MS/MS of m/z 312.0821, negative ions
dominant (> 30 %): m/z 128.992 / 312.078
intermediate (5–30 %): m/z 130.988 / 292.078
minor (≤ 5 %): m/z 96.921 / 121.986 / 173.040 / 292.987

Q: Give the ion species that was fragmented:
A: [M-H]-
Q: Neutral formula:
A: C15H17ClFNO3
Q: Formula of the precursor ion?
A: C15H16ClFNO3-
Q: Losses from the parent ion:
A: FH (hydrogen fluoride) to 292.078
Q: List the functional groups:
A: carboxylic acid, amide, benzene ring, piperidine, aryl fluoride, aryl chloride
Q: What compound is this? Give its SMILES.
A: O=C(O)CCC1CCCCN1C(=O)c1cc(Cl)ccc1F
Q: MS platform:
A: Bruker timsTOF Pro 2
Q: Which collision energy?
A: stepped 20/40/60 eV
Q: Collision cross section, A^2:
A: 178.9
